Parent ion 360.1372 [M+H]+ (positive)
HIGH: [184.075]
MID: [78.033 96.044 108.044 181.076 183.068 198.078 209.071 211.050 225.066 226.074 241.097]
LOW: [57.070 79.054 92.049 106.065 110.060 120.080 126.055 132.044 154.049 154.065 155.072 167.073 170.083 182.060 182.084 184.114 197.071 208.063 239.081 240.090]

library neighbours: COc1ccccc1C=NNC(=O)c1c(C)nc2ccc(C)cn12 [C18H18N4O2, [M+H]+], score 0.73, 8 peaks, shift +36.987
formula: C18H21N3O3S
precursor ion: C18H22N3O3S+
smiles: COc1cccnc1C(=O)Nc1cccc(CN=S2(=O)CCCC2)c1
instrument: Orbitrap ID-X
collision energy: NCE 60
